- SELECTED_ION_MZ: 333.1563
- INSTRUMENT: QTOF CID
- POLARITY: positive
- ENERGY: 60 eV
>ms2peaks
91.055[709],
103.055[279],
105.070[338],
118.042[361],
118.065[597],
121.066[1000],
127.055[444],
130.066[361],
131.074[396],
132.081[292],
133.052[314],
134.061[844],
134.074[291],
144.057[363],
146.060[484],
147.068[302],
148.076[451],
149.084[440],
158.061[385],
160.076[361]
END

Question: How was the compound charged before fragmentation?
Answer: [M+H]+
Question: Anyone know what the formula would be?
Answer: C16H20N4O4
Question: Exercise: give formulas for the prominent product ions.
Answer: 134.061 C8H8NO+, 121.066 C8H9O+, 91.055 C7H7+
Question: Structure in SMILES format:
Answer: COc1cccc(C2CN(C(=O)NCc3nonc3C)CCO2)c1
Question: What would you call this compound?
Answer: 2-(3-methoxyphenyl)-N-[(4-methyl-1,2,5-oxadiazol-3-yl)methyl]morpholine-4-carboxamide
